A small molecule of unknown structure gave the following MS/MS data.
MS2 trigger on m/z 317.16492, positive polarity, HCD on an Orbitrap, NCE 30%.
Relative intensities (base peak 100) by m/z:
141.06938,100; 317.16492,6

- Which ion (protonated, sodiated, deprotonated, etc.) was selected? [M+H]+
- Anyone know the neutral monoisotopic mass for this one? 316.1576
- Elemental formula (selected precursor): C21H21N2O+
- Peak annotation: 141.06938 C11H9+
- How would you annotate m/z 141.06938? C11H9+
- Which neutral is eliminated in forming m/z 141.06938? C10H12N2O
- Which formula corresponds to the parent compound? C21H20N2O
- Annotation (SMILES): OCCCc1nc2ccccc2n1Cc1cccc2ccccc12
